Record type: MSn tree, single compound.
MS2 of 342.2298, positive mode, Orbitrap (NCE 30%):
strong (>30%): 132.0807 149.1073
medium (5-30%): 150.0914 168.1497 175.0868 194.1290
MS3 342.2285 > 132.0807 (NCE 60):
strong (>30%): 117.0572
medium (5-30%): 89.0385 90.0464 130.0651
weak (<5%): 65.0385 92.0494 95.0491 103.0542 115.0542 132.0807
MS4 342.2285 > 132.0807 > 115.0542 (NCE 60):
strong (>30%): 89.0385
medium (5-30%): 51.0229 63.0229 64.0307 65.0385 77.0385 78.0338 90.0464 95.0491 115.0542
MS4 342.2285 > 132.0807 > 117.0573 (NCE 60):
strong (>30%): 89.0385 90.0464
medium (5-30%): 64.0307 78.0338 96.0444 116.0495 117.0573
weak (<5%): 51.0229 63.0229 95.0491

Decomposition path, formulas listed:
C19H28N5O+ -(C10H18N4O)-> C9H10N+ -(H3N)-> C9H7+
C19H28N5O+ -(C10H18N4O)-> C9H10N+ -(CH3)-> C8H7N+
- Adduct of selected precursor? [M+H]+
- State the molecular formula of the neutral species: C19H27N5O
- Identify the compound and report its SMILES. CCc1c(NC(=O)NC2CCCc3cccnc32)cnn1CC(C)C
